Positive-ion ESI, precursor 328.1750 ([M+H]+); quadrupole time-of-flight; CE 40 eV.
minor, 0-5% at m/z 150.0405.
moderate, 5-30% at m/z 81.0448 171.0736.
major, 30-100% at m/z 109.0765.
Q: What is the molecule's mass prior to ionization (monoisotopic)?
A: 327.1671
Q: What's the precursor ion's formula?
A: C15H21F3N5+
Q: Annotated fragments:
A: 171.0736 C8H9F2N2+, 109.0765 C6H9N2+, 81.0448 C4H5N2+
Q: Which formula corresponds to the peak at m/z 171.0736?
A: C8H9F2N2+
Q: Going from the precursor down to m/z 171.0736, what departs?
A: C7H12FN3
Q: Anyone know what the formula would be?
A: C15H20F3N5
Q: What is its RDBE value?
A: 7
Q: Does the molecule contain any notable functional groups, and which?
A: secondary amine, imidazole, pyrazole, trifluoromethyl
Q: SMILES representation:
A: n1c(C(F)(F)F)cn2c1CCC(CNCc1cnn(CC)c1)C2
